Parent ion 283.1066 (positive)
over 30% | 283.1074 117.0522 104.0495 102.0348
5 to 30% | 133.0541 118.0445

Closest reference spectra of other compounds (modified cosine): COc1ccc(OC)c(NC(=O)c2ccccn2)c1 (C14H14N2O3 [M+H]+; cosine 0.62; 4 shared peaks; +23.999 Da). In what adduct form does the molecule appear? [M+H]+. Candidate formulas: C11H23ClN2S2 (+0.7 ppm), C14H13F3N2O (+4.7 ppm), C11H17F3N2OS (-7.3 ppm); 32 CHNOPSFCl formulas within 10 ppm. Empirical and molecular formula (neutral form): C14H13F3N2O. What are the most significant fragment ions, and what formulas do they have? 133.0541 C8H7NO+, 117.0522 C6H7F2+, 104.0495 C7H6N+. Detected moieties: amide, nitrile, benzene ring, piperidine, trifluoromethyl. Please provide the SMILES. N#Cc1cccc(C(=O)N2CCC(C(F)(F)F)CC2)c1. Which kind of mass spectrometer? Bruker timsTOF Pro 2. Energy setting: 20/40/60 eV combined.
